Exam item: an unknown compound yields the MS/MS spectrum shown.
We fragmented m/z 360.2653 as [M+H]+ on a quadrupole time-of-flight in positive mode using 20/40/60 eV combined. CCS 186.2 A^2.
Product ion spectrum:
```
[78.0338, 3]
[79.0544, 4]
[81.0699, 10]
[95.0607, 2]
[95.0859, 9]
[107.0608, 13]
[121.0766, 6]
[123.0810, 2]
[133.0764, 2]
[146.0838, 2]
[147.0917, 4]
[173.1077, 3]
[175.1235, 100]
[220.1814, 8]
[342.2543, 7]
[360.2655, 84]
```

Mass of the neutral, [M+H]+ basis: 360.2653 - 1.0073 = 359.2580 Da
Even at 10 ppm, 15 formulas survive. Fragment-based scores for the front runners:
C14H33N9S +0.2 ppm, 31%
C21H33N3O2 +2.1 ppm, 100%
C14H30FN9O +6.4 ppm, 38%
C16H31F2N7 -8.0 ppm, 33%
C17H29N9 +9.6 ppm, 95%
Fragment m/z 342.2543 (C21H32N3O+) is derivable from C21H33N3O2 only; C17H29N9 lacks the atoms for it.
Formula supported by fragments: C21H33N3O2, +2.1 ppm, RDBE 7.
Main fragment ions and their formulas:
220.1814 C13H22N3+, loss of C8H12O2
175.1235 C11H15N2+, loss of C10H19NO2
107.0608 C6H7N2+, loss of C15H27NO2
95.0859 C7H11+, loss of C14H23N3O2
81.0699 C6H9+, loss of C15H25N3O2
For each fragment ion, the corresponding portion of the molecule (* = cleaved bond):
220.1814 *N(CC)CC1CCN(c2ccccn2)CC1
175.1235 *CC1CCN(c2ccccn2)CC1
95.0859 *CC1CCCCC1*
81.0699 *C1CCCCC1*
The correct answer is N-ethyl-2-[(1S,2R)-2-hydroxycyclohexyl]-N-{[1-(pyridin-2-yl)piperidin-4-yl]methyl}acetamide, C21H33N3O2, SMILES CCN(CC1CCN(c2ccccn2)CC1)C(=O)CC1CCCCC1O.
